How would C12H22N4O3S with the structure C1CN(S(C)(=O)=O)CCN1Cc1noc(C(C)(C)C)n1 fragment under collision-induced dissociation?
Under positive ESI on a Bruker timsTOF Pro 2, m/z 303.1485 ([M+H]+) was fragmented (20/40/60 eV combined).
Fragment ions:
strong (>30%): 177.0698 [C6H13N2O2S+]
medium (5-30%): 97.0767 [C5H9N2+] 179.0662 303.1479 [C12H23N4O3S+]
weak (<5%): 68.0498 [C4H6N+] 70.0654 [C4H8N+] 83.0605 [C4H7N2+]
CCS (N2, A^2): 172.9
